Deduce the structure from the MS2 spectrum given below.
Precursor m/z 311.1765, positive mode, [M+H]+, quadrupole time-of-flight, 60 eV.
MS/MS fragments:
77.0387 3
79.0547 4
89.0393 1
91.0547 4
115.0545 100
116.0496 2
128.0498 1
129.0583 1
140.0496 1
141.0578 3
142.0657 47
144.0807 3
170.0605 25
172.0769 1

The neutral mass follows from [M+H]+ as 311.1765 - 1.0073 = 310.1692 Da.
Against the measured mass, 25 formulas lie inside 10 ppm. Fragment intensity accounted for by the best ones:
C12H22N8S +1.3 ppm, 85%
C19H22N2O2 +3.5 ppm, 98%
C14H20F2N6 -8.1 ppm, 85%
Most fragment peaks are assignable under C19H22N2O2, so it is kept (+3.5 ppm, RDBE 10).
Formulas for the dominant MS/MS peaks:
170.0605 C11H8NO+, loss of C8H15NO
142.0657 C10H8N+, loss of C9H15NO2
91.0547 C7H7+, loss of C12H16N2O2
79.0547 C6H7+, loss of C13H16N2O2
77.0387 C6H5+, loss of C13H18N2O2; phenyl
Here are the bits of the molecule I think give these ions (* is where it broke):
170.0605 *C(=O)c1cnc2ccccc2c1C
142.0657 *c1cnc2ccccc2c1C
91.0547 *C1CC2CC(*)C2C1
Spectrum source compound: C1(NC(=O)c2cnc3ccccc3c2C)CC2CC(CO)CC21, C19H22N2O2.
Stereo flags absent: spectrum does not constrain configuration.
